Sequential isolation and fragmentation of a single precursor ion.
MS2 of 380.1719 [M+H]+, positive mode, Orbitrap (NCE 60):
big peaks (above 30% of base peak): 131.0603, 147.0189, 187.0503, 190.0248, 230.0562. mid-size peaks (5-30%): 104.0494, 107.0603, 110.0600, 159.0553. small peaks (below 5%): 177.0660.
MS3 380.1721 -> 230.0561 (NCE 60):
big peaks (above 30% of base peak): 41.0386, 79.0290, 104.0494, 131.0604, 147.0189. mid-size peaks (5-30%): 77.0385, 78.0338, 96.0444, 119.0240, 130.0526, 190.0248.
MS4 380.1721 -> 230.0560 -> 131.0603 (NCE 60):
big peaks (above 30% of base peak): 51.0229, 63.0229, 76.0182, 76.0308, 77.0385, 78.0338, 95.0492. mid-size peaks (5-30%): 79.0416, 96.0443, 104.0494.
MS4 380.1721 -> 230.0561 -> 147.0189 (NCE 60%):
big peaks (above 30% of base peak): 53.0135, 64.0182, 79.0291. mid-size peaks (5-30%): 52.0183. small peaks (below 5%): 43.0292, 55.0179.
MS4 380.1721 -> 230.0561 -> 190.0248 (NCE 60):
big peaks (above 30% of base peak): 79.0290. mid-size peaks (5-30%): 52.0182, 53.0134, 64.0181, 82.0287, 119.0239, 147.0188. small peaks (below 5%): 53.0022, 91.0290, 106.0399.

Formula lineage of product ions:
C20H22N5O3+ -(C9H14N2)-> C11H8N3O3+ -(C3HNO3)-> C8H7N2+
C20H22N5O3+ -(C9H14N2)-> C11H8N3O3+ -(C4H5NO)-> C7H3N2O2+
C20H22N5O3+ -(C9H14N2)-> C11H8N3O3+ -(C3H4)-> C8H4N3O3+
formula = C20H21N5O3
smiles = [nH]1c(=O)c2cc(C(=O)N(Cc3ccccn3)C(C)C)cnc2n(C2CC2)c1=O
